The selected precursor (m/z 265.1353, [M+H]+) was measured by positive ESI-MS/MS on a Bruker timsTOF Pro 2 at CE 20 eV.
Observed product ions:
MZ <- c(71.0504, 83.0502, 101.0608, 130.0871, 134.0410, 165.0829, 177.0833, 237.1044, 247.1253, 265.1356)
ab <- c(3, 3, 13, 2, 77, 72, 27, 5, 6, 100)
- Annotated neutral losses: C4H8O2 (C4H8O2) to 177.0833
- Which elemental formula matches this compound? C14H17FN2O2
- Putative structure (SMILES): CN(Cc1ccc(F)c(C#N)c1)C1(CO)CCOC1
